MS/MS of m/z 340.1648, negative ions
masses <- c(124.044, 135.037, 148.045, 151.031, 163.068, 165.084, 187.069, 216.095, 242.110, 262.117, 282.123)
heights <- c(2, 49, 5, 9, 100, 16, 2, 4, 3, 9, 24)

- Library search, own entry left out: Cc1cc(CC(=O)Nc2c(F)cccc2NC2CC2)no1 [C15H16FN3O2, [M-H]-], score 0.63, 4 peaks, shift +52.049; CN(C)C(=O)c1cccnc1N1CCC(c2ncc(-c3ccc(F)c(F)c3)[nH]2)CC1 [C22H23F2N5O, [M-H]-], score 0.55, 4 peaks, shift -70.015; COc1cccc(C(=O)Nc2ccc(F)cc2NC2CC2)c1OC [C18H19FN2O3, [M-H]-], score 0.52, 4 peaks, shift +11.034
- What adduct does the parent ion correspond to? [M-H]-
- Candidate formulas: C12H28FN5OS2 (+0.4 ppm), C12H28N3O6P (+1.5 ppm), C17H22F3N3O (+1.7 ppm), C16H27ClF3NO (-3.7 ppm), C19H23N3O3 (-5.5 ppm); 39 CHNOPSFCl formulas within 10 ppm
- what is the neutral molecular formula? C17H22F3N3O
- Major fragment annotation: 282.123 C14H15F3N3-; 165.084 C6H11F2N2O-; 163.068 C9H8FN2-; 151.031 C7H4FN2O-; 135.037 C7H4FN2-
- Structure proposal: O=C(Nc1ccc(F)cc1NC1CC1)C1CCN(CC(F)F)CC1
- MS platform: Bruker timsTOF Pro 2
- Energy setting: 40 eV
- CCS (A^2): 183.8
